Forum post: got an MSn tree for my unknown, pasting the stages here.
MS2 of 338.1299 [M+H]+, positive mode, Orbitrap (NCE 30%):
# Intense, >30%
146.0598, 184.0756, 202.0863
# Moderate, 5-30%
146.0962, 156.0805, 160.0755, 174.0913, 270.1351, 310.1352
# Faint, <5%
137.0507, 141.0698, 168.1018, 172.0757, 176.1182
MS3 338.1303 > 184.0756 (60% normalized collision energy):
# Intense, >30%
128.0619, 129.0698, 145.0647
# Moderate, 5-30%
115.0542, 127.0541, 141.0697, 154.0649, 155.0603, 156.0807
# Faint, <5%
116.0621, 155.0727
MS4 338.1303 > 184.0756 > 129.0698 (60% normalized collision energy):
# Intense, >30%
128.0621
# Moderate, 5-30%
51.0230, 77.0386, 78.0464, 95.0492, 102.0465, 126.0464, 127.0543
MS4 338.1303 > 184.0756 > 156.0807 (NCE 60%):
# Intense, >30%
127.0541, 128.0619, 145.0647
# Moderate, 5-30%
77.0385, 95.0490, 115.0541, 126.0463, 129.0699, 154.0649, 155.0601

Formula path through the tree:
C19H17FN3O2+ -(C7H7FN2O)-> C12H10NO+ -(C2HNO)-> C10H9+
C19H17FN3O2+ -(C7H7FN2O)-> C12H10NO+ -(CO)-> C11H10N+
What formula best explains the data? C19H16FN3O2
Which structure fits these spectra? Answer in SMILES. O=C1Cc2cc(CCCc3nc(-c4ccc(F)cc4)no3)ccc2N1
